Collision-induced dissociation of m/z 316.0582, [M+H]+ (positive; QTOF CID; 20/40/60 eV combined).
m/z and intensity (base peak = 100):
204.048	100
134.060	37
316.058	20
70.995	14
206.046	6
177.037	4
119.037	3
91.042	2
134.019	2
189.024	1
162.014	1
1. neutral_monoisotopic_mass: 315.0500
2. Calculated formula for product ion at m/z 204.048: C11H10NOS+
3. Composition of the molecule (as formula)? C15H13N3OS2
4. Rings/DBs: 11
5. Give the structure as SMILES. c1cncc(SCc2csc(-c3ccc(OC)cc3)n2)n1
